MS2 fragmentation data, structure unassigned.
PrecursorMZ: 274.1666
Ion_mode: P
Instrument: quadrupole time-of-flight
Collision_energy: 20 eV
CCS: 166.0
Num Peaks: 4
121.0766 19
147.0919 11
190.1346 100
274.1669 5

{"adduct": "[M+H]+", "formula": "C14H19N5O", "rdbe": "8", "groups": "tertiary amine, pyridine, piperazine", "smiles": "Cc1noc(C(C)N2CCN(c3ccccn3)CC2)n1"}
